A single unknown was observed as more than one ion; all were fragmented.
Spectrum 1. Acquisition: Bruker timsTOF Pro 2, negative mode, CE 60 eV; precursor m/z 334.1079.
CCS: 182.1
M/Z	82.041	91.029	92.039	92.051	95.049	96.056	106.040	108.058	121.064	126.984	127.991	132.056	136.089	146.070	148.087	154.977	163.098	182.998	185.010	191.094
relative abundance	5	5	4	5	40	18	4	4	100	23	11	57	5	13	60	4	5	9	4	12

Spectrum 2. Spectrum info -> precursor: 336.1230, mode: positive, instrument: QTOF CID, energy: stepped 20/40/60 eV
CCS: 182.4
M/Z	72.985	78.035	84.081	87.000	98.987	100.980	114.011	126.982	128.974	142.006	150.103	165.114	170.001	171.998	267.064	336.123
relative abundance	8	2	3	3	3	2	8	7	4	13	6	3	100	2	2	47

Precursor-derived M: 335.1152 from 334.1079 as [M-H]-, 335.1157 from 336.1230 as [M+H]+.
{"formula": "C15H18ClN5O2", "fragments": "from the [M-H]- precursor, 148.087 C8H10N3-; 146.070 C8H8N3-; 132.056 C7H6N3-; 96.056 C4H6N3-; 95.049 C6H7O-", "smiles": "COc1ncc(C(=O)N2CCCCC2c2n[nH]c(C)n2)cc1Cl"}
